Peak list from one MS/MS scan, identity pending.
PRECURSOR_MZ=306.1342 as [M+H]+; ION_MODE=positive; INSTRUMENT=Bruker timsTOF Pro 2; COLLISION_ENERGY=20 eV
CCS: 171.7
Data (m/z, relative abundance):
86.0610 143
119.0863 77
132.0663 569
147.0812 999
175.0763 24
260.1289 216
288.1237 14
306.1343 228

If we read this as [M+H]+, the neutral should be 306.1342 - 1.0073 = 305.1269 Da.
30 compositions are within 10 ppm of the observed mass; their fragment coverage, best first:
C16H19NO5 +2.0 ppm, 100%
C10H20N5O4P +5.4 ppm, 100%
C9H16FN7O4 +7.0 ppm, 100%
Rather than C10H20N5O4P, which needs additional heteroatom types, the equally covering C16H19NO5 is selected (+2.0 ppm, RDBE 8).
Fragment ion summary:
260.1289 C15H18NO3+, loss of formic acid (or H2O + CO) (CH2O2)
147.0812 C10H11O+, loss of C6H9NO4
132.0663 C5H10NO3+, loss of C11H10O2
119.0863 C9H11+, loss of C7H9NO5
86.0610 C4H8NO+, loss of C12H12O4
Portions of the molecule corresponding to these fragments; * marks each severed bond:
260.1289 *C1COCCN1C(=O)C1Cc2cc(C)c(C)cc2O1
147.0812 *C1Cc2cc(C)c(C)cc2O1
132.0663 *N1CCOCC1C(=O)O
119.0863 *Cc1cc(C)c(C)cc1*
Top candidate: 4-(5,6-dimethyl-2,3-dihydro-1-benzofuran-2-carbonyl)morpholine-3-carboxylic acid, C16H19NO5, SMILES Cc1cc2c(cc1C)OC(C(=O)N1CCOCC1C(=O)O)C2
